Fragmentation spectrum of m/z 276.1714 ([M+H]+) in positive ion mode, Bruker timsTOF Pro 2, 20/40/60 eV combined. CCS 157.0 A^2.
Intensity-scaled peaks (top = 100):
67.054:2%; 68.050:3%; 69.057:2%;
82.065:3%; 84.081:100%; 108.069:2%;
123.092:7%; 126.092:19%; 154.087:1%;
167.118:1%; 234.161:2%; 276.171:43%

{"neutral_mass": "275.1634", "formula": "C15H21N3O2", "fragments": "126.092 C7H12NO+, 123.092 C7H11N2+, 84.081 C5H10N+", "smiles": "CC(=O)N1CCC(C)(C(=O)N(C)c2ccc(C)cn2)C1"}
